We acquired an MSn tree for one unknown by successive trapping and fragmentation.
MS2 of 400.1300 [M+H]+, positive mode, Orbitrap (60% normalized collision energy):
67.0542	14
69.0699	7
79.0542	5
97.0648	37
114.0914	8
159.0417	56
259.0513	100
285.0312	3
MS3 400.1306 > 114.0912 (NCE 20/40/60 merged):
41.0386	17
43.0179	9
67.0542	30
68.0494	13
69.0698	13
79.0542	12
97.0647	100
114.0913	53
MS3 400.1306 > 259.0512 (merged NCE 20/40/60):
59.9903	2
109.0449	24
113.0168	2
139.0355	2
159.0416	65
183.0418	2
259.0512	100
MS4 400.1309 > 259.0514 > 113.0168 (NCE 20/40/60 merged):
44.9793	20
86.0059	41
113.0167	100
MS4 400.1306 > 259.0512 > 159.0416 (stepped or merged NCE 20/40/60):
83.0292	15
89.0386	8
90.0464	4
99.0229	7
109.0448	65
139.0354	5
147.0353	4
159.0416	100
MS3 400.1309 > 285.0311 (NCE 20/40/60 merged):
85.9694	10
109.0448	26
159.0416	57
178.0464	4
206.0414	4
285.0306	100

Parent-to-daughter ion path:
C18H21F3N3O2S+ -(C12H9F3N2OS)-> C6H12NO+
C18H21F3N3O2S+ -(C7H11NO2)-> C11H10F3N2S+ -(C7H5F3)-> C4H5N2S+
C18H21F3N3O2S+ -(C7H11NO2)-> C11H10F3N2S+ -(C3H4N2S)-> C8H6F3+
C18H21F3N3O2S+ -(C6H13NO)-> C12H8F3N2OS+
formula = C18H20F3N3O2S
smiles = NC(C(=O)Nc1ncc(Cc2ccc(C(F)(F)F)cc2)s1)C1CCOCC1
